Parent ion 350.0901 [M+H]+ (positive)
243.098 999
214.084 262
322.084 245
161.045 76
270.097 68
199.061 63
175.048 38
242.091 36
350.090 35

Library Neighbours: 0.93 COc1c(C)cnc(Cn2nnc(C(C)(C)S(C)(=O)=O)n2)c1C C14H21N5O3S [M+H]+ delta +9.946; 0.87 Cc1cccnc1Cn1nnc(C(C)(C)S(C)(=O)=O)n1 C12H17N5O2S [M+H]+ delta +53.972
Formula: C12H14F3N5O2S
Fragments: 270.097 C11H11F3N5+
Smiles: CC(C)(c1nnn(Cc2ncccc2C(F)(F)F)n1)S(C)(=O)=O
Instrument: Bruker timsTOF Pro 2
Collision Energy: 20 eV
Ccs: 168.0
